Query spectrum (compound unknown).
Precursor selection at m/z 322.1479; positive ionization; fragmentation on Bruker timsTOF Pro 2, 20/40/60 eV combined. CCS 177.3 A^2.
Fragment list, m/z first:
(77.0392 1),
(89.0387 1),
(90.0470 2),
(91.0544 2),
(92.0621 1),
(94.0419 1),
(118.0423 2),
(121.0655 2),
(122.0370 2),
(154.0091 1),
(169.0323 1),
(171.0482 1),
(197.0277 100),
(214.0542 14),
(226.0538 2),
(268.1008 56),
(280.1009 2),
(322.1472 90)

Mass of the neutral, [M+H]+ basis: 322.1479 - 1.0073 = 321.1406 Da
Taking C17H23NO3S from the 33 candidates at 10 ppm (+2.4 ppm error, RDBE 7).
Working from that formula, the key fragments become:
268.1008 C13H18NO3S+, loss of C4H6
214.0542 C9H12NO3S+, loss of C8H12
197.0277 C9H9O3S+, loss of C8H15N
Putative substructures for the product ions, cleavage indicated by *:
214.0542 *N(*)C(=O)c1ccc(C)c(S(C)(=O)=O)c1
197.0277 *C(=O)c1ccc(C)c(S(C)(=O)=O)c1
We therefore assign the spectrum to Cc1ccc(C(=O)N(C2CCC2)C2CCC2)cc1S(C)(=O)=O, a compound of formula C17H23NO3S.
